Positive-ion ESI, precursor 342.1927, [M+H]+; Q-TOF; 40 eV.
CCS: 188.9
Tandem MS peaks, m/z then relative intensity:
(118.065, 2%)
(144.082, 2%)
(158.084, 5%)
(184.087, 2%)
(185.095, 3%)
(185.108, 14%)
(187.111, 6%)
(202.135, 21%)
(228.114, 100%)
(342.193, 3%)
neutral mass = 341.1852
formula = C18H23N5O2
groups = lactam, urea, benzene ring, imidazole
smiles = Cc1nccn1-c1ccc(C(C)NC(=O)NC2CCN(C)C2=O)cc1
